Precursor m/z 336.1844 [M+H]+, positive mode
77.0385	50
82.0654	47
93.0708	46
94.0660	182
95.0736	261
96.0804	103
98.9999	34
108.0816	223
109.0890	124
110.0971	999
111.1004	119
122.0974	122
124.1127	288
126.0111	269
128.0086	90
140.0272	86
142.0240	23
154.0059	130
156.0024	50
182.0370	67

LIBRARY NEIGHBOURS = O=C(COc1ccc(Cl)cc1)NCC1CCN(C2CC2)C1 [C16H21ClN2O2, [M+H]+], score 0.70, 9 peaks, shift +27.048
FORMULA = C18H26ClN3O
FRAGMENTS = 126.0111 C6H5ClN+, 124.1127 C8H14N+, 110.0971 C7H12N+
SMILES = CN1CC2(C)CN(CCC(=O)Nc3ccc(Cl)cc3)CC2(C)C1
NAME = 3-{3a,5,6a-trimethyl-octahydropyrrolo[3,4-c]pyrrol-2-yl}-N-(4-chlorophenyl)propanamide
INSTRUMENT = Bruker timsTOF Pro 2
COLLISION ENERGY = 60 eV
CCS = 179.9
